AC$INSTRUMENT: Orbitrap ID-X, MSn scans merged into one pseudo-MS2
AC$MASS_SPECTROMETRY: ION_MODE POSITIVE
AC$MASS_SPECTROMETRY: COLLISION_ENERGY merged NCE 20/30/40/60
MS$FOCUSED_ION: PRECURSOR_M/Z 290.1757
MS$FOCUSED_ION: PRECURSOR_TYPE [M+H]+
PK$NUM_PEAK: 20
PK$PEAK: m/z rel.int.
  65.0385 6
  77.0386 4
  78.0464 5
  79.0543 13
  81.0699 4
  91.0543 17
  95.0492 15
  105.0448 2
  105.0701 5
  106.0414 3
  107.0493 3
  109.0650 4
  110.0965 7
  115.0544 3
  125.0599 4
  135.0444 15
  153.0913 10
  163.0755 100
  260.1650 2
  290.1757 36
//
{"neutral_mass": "289.1678", "precursor_ion": "C17H24NO3+", "fragments": "163.0755 C10H11O2+, 95.0492 C6H7O+, 91.0543 C7H7+", "diagnostic_ions": "77.0386 = phenyl", "formula": "C17H23NO3", "rdbe": "7", "groups": "amide, benzene ring, piperidine", "smiles": "c1cc(C(=O)N2CCC3(CCO3)CC2)cc(OCC)c1C"}
